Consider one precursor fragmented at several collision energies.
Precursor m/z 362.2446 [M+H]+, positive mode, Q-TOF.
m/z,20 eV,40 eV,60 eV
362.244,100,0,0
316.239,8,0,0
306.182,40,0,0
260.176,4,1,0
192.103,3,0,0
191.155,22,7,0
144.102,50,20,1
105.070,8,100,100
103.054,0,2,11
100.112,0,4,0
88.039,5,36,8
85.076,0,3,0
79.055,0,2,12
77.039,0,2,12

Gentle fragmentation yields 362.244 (C20H32N3O3+) as the main ion, while stronger fragmentation makes 105.070 (C8H9+) the main ion.
{"fragments": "306.182 C16H24N3O3+, 191.155 C12H19N2+, 144.102 C7H14NO2+, 105.070 C8H9+, 103.054 C8H7+, 88.039 C3H6NO2+, 79.055 C6H7+, 77.039 C6H5+", "formula": "C20H31N3O3", "smiles": "CCC(C)N(CC(=O)O)CC(=O)N1CCN(Cc2ccccc2C)CC1"}
